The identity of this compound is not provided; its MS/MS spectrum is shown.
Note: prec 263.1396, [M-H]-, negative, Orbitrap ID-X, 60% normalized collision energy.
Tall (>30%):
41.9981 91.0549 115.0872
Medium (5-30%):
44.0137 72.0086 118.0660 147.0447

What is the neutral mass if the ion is [M-H]-? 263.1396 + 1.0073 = 264.1469 Da.
Of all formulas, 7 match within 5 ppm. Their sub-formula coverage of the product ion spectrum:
C8H21N6O2P +2.0 ppm, 98%
C14H20N2O3 -2.0 ppm, 100%
C7H17FN8O2 +3.9 ppm, 100%
Coverage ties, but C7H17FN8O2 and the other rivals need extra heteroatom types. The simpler C14H20N2O3 is right (-2.0 ppm; RDBE 6).
What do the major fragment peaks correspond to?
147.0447 C9H7O2-, loss of C5H12N2O
118.0660 C8H8N-, loss of C6H11NO3
115.0872 C5H11N2O-, loss of C9H8O2
91.0549 C7H7-, loss of C7H12N2O3
72.0086 C2H2NO2-, loss of C12H17NO
44.0137 CH2NO-, loss of C13H17NO2
41.9981 CNO-, loss of C13H19NO2; cyanate
Rough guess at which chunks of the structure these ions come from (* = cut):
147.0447 *C(Cc1ccccc1)C(=O)O
118.0660 *NC(*)Cc1ccccc1
115.0872 *NC(=O)C(N)C(C)C
91.0549 *Cc1ccccc1
Hit: H-val-phe-oh, C14H20N2O3, CC(C)C(N)C(=O)NC(Cc1ccccc1)C(=O)O
